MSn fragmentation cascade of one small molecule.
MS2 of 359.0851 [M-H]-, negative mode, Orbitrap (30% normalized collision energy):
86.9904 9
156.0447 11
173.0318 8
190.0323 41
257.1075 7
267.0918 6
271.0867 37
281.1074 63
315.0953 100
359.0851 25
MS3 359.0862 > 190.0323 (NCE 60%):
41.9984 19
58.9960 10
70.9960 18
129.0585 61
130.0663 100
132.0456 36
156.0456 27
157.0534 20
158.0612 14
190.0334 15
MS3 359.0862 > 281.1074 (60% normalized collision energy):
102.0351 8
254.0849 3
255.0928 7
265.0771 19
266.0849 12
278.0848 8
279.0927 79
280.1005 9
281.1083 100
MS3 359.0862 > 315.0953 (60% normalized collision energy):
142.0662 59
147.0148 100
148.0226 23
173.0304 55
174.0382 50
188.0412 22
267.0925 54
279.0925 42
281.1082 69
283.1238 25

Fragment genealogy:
C21H15N2O2S- -(C11H7NO)-> C10H8NOS-
C21H15N2O2S- -(CH2O2S)-> C20H13N2-
C21H15N2O2S- -(CO2)-> C20H15N2S-
{"formula": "C21H16N2O2S", "smiles": "c12ccccc1C1(SC(C)C(=O)N1c1ccc3ccccc3c1)C(=O)N2"}
